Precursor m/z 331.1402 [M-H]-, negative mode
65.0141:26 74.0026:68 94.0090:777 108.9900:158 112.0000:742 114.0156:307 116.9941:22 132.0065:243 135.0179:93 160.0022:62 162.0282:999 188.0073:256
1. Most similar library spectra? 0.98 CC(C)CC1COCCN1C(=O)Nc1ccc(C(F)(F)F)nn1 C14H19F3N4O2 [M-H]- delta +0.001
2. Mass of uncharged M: 332.1460
3. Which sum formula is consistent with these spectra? C14H19F3N4O2
4. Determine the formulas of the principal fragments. 162.0282 C5H3F3N3-, 114.0156 C5H2F2N-, 112.0000 C5F2N-
5. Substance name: 2-tert-butyl-N-[6-(trifluoromethyl)pyridazin-3-yl]morpholine-4-carboxamide
6. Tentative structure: CC(C)(C)C1CN(C(=O)Nc2ccc(C(F)(F)F)nn2)CCO1
7. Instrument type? Bruker timsTOF Pro 2
8. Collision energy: 60 eV
9. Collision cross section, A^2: 179.9
